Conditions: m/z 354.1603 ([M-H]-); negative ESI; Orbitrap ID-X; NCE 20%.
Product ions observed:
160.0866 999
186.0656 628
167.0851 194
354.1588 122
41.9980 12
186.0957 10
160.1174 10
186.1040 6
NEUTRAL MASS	355.1685
PRECURSOR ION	C23H20N3O-
FORMULA	C23H21N3O
RDBE	15
SMILES	O=C(NCCc1nc2ccccc2[nH]1)C(c1ccccc1)c1ccccc1
